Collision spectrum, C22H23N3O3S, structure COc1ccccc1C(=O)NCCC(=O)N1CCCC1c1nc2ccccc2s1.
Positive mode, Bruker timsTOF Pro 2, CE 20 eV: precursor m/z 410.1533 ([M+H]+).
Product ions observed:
ABUNDANT at m/z 205.080 [C11H13N2S+] 206.082 [C11H12NO3+] 410.154 [C22H24N3O3S+].
LESS ABUNDANT at m/z 135.044 [C8H7O2+] 259.090 [C14H15N2OS+].
LOW ABUNDANCE at m/z 164.071 [C9H10NO2+].
CCS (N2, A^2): 193.5
